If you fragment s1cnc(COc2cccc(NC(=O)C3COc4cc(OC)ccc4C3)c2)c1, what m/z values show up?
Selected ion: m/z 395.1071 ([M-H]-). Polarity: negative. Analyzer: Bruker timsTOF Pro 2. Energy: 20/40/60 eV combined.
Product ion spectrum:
dominant [over 30%]:
177.055, 395.107
intermediate [5 to 30%]:
107.038, 134.025, 134.037
minor [up to 5%]:
133.066, 297.101
Collision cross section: 221.5
